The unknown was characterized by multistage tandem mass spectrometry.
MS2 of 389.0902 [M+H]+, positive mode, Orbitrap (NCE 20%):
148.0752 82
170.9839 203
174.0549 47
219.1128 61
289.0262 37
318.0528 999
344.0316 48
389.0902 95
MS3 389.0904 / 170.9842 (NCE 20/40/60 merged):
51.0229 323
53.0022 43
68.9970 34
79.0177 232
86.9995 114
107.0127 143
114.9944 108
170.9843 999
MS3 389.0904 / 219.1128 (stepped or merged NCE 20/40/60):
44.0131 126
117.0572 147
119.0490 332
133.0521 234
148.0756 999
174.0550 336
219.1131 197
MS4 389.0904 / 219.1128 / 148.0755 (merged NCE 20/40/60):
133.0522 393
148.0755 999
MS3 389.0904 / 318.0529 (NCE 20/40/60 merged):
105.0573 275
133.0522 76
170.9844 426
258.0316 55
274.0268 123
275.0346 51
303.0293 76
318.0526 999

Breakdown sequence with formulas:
C19H18ClN2O5+, minus C7H3ClO3 gives C12H15N2O2+, minus C3H5NO gives C9H10NO+
C19H18ClN2O5+, minus C3H5NO gives C16H13ClNO4+
formula	C19H17ClN2O5
smiles	n1oc(-c2cc(Cl)c(O)cc2O)c(-c2ccc(OC)cc2)c1C(=O)NCC
